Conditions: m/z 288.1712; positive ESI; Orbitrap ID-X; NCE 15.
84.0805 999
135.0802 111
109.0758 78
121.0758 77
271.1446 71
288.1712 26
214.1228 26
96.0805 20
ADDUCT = [M+H]+
NEUTRAL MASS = 287.1634
FORMULA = C16H21N3O2
FRAGMENTS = 135.0802 C9H11O+; 109.0758 C6H9N2+; 84.0805 C5H10N+
GROUPS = primary amine; benzene ring
SMILES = Cc1ccc(C)c(OCc2nc(C3(N)CCCC3)no2)c1
